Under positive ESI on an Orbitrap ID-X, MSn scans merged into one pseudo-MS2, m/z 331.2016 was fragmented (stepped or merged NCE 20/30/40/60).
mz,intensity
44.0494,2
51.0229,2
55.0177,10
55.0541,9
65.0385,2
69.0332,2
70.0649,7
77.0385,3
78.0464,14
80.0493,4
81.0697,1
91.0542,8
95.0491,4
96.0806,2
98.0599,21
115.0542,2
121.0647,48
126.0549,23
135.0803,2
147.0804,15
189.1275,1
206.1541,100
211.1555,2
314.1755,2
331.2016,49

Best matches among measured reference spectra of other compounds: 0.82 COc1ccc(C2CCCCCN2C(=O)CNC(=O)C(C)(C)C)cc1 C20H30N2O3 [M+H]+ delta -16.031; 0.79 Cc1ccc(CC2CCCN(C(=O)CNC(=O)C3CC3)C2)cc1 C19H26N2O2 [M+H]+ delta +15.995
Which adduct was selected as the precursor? [M+H]+
Neutral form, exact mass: 330.1943
Candidate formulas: C19H26N2O3 (-0.1 ppm), C17H28F2N2S (+0.6 ppm), C13H27N6O2P (+3.1 ppm), C16H27FN2O4 (-3.5 ppm); 14 CHNOPSFCl formulas within 5 ppm
What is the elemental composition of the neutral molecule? C19H26N2O3
Q: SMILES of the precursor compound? COc1ccc(CC2CCCN(C(=O)C3CCNC(=O)C3)C2)cc1
